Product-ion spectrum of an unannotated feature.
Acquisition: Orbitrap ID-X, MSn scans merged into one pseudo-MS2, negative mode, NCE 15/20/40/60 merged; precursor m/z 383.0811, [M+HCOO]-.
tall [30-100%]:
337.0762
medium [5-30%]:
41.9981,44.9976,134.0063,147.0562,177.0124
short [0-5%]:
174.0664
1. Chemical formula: C17H14N4O2S
2. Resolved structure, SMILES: Cn1nccc1-c1ccc(CNC(=O)c2ccc3ncsc3c2)o1
